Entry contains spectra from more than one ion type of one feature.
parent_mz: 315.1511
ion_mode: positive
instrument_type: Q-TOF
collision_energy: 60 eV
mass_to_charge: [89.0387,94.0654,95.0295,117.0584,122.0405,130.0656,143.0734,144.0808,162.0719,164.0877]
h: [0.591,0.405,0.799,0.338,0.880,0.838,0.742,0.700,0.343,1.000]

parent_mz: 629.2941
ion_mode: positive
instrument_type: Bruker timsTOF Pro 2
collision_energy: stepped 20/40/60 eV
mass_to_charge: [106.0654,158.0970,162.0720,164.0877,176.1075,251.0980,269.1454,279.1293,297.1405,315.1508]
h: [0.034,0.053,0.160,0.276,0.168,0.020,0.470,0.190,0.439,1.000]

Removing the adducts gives 314.1438 from 315.1511 as [M+H]+; 314.1434 from 629.2941 as [2M+H]+.
Q: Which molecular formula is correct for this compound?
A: C18H19FN2O2
Q: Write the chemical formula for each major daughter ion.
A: from the [2M+H]+ precursor, 315.1508 C18H20FN2O2+, 279.1293 C18H16FN2+, 269.1454 C17H18FN2+, 176.1075 C11H14NO+, 106.0654 C7H8N+
Q: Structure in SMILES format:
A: O=C1C(Nc2cccc(CO)c2)CCCN1c1cccc(F)c1
